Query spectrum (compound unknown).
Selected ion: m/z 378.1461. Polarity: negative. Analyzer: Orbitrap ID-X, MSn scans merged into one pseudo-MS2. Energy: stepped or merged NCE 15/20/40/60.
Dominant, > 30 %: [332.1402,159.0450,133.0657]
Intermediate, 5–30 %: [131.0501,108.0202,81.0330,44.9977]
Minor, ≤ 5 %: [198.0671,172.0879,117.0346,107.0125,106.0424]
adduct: [M+HCOO]-
neutral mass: 333.1477
precursor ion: C21H20N3O4-
fragments: 332.1402 C20H18N3O2-; 159.0450 C10H7O2-; 133.0657 C9H9O-
formula: C20H19N3O2
rdbe: 13
groups: amide; benzene ring; pyrazole
smiles: O=C(Nc1cnn(Cc2ccccc2)c1)C1CCOc2ccccc21
